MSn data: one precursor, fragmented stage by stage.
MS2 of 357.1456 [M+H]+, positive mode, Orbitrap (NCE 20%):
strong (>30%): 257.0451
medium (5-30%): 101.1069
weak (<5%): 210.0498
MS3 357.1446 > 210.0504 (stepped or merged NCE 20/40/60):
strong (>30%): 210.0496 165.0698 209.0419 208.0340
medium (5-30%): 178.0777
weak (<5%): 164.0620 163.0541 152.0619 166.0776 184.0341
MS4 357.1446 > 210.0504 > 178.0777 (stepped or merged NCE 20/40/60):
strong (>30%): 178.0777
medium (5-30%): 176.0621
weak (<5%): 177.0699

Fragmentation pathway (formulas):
C20H25N2S2+ -(C6H15N2S)-> C14H10S+ -(S)-> C14H10+
Question: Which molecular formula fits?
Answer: C20H24N2S2
Question: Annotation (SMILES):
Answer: CSc1ccc2c(c1)C(N1CCN(C)CC1)Cc1ccccc1S2
